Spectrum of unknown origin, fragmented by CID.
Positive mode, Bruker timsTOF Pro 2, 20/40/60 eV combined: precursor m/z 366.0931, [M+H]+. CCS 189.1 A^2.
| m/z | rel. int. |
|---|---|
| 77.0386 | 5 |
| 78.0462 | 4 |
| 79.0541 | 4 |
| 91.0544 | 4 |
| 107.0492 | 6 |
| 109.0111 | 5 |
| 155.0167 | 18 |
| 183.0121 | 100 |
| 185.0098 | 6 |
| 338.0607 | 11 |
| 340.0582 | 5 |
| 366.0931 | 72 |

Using [M+H]+, the arithmetic 366.0931 - 1.0073 gives 365.0858 Da for M.
Even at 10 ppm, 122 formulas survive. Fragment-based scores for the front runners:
C15H15N3O8 -0.2 ppm, 97%
C21H13F2NO3 -1.4 ppm, 97%
C18H20ClNO3S +1.6 ppm, 97%
C16H19N3O3S2 -2.6 ppm, 97%
No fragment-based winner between C18H20ClNO3S and C15H15N3O8; C18H20ClNO3S is assigned (+1.6 ppm, RDBE 9).
Working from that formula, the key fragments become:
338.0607 C16H17ClNO3S+, loss of ethylene (C2H4)
183.0121 C8H7O3S+, loss of C10H14ClN
155.0167 C7H7O2S+, loss of C11H14ClNO
109.0111 C6H5S+, loss of C12H16ClNO3
107.0492 C7H7O+, loss of C11H14ClNO2S
91.0544 C7H7+, loss of C11H14ClNO3S; benzyl/tropylium
79.0541 C6H7+, loss of C12H14ClNO3S
78.0462 C6H6+, loss of C12H15ClNO3S
77.0386 C6H5+, loss of C12H16ClNO3S; phenyl
Structure: CCc1ccc(Cl)c(CC)c1NC(=O)c1cccc(S(C)(=O)=O)c1 (C18H20ClNO3S).
